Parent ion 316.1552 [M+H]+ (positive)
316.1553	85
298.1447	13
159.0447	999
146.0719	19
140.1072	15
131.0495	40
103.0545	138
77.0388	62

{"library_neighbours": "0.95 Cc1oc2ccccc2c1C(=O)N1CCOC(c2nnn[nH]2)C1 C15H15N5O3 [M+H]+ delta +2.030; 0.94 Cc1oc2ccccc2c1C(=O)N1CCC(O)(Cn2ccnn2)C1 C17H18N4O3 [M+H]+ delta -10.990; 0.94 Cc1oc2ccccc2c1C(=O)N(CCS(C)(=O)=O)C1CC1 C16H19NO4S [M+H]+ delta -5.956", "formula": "C18H21NO4", "precursor_ion": "C18H22NO4+", "rdbe": "9", "smiles": "Cc1oc2ccccc2c1C(=O)NC1CC(O)C12CCOCC2", "instrument": "Bruker timsTOF Pro 2", "collision_energy": "stepped 20/40/60 eV", "ccs": "172.3"}
